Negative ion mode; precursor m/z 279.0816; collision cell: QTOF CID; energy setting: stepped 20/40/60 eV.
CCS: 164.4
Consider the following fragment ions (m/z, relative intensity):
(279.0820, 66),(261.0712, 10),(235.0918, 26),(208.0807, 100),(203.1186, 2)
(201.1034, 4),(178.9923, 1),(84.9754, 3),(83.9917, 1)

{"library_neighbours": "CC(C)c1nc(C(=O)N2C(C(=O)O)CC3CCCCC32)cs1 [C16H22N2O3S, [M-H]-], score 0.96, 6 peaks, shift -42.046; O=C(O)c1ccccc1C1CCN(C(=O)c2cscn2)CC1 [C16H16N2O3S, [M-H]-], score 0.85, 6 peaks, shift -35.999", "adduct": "[M-H]-", "neutral_mass": "280.0882", "candidate_formulas": "C13H16N2O3S (+2.5 ppm), C18H13FO2 (-3.9 ppm), C11H18FO5P (+4.6 ppm), C10H15ClF2N4O (-4.9 ppm), C13H16F4S (-7.2 ppm); 34 CHNOPSFCl formulas within 10 ppm", "formula": "C13H16N2O3S", "precursor_ion": "C13H15N2O3S-", "groups": "carboxylic acid, amide, pyrrolidine, thiazole", "smiles": "O=C(O)C1CC2CCCCC2N1C(=O)c1cscn1"}
